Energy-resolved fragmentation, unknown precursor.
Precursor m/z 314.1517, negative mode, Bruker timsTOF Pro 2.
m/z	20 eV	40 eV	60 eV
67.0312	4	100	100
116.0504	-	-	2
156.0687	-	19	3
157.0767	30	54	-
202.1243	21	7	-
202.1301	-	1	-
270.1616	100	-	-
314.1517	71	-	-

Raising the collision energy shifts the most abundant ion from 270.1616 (C16H20N3O-) to 67.0312 (C3H3N2-).
Q: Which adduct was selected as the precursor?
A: [M-H]-
Q: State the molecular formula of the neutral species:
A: C17H21N3O3
Q: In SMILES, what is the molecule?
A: CC(C)CC(NC(=O)c1ccc(Cn2ccnc2)cc1)C(=O)O
